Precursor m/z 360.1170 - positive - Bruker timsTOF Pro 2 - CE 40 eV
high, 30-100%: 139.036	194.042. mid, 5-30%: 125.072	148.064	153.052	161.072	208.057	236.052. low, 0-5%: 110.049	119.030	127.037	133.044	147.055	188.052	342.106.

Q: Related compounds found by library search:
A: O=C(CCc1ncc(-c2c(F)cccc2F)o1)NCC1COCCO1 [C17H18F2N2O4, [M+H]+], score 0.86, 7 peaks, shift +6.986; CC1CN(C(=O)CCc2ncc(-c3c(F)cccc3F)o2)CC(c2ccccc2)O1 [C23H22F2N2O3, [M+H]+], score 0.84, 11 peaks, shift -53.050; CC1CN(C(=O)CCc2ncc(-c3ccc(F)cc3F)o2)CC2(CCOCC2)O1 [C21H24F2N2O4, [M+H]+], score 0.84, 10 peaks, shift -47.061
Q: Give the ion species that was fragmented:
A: [M+H]+
Q: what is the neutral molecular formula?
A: C18H15F2N3O3
Q: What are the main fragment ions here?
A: 342.106 C18H14F2N3O2+, 236.052 C12H8F2NO2+, 208.057 C11H8F2NO+, 194.042 C10H6F2NO+
Q: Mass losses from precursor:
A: H2O (water) to 342.106
Q: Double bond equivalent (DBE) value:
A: 12
Q: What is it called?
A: 3-[5-(2,6-difluorophenyl)-1,3-oxazol-2-yl]-N-(1-methyl-6-oxo-1,6-dihydropyridin-3-yl)propanamide
Q: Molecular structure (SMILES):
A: Cn1cc(NC(=O)CCc2ncc(-c3c(F)cccc3F)o2)ccc1=O
